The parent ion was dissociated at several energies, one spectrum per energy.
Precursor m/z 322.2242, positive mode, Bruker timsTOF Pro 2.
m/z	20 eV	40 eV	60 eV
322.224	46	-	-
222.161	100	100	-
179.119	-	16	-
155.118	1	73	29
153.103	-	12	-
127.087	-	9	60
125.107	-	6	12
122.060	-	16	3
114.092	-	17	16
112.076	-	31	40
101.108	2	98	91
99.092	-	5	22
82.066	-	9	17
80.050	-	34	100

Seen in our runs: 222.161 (C12H20N3O+) tops the low-energy scan, 80.050 (C5H6N+) tops the high-energy scan.
- What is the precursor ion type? [M+H]+
- Assigned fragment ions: 222.161 C12H20N3O+, 179.119 C10H15N2O+, 155.118 C8H15N2O+, 153.103 C8H13N2O+, 127.087 C6H11N2O+, 125.107 C7H13N2+, 122.060 C7H8NO+, 114.092 C6H12NO+
- Molecular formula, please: C16H27N5O2
- Assigned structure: COC1CC(c2ncc[nH]2)N(CCC(=O)N2CCN(C)CC2)C1
- Can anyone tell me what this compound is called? 3-[(4R)-2-(1H-imidazol-2-yl)-4-methoxypyrrolidin-1-yl]-1-(4-methylpiperazin-1-yl)propan-1-one
